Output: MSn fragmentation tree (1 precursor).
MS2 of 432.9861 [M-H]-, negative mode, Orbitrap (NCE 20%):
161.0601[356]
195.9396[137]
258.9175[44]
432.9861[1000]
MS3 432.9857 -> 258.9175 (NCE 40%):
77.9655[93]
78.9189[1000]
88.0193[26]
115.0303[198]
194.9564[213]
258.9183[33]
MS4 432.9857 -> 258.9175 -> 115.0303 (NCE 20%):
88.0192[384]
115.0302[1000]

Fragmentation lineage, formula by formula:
C18H14BrN2O4S- -(C11H10O2)-> C7H4BrN2O2S-
Which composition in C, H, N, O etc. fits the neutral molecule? C18H15BrN2O4S. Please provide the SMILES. Cc1cc2c(cc1C)C(C(=O)NS(=O)(=O)c1cc(Br)cc(C#N)c1)CO2.
